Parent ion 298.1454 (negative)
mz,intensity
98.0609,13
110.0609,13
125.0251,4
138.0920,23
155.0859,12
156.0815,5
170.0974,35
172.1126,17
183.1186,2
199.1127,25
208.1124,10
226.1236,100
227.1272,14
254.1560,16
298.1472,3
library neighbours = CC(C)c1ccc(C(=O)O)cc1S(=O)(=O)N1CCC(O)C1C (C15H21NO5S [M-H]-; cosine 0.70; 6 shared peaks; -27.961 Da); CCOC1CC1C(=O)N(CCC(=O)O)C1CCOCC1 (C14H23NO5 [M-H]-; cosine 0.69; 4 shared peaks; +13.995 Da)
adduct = [M-H]-
neutral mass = 299.1521
candidate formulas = C13H24F3NOS (-1.3 ppm), C18H21NO3 (+1.8 ppm), C15H22FNO4 (-2.0 ppm), C8H22FN7O2S (-4.3 ppm), C12H26ClNO5 (+9.1 ppm); 26 CHNOPSFCl formulas within 10 ppm
formula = C18H21NO3
smiles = Cc1ccc(C23CC2CN(C(=O)C2CCC2C(=O)O)C3)cc1
instrument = Bruker timsTOF Pro 2
collision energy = 40 eV
ccs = 178.9
